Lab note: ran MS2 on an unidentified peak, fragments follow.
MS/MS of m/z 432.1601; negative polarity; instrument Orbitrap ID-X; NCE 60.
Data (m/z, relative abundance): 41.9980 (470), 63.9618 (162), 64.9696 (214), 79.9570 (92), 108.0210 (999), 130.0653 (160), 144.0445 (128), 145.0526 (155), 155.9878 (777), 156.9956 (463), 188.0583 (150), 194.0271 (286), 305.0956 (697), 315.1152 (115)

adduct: [M-H]-
diagnostic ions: 41.9980 = cyanate
formula: C21H27N3O5S
smiles: COc1ccc(-c2c(C)noc2NC(C)=O)cc1S(=O)(=O)NCCC1=CCCCC1
name: N-[4-(3-{[2-(CYCLOHEX-1-EN-1-YL)ETHYL]SULFAMOYL}-4-METHOXYPHENYL)-3-METHYL-1,2-OXAZOL-5-YL]ACETAMIDE
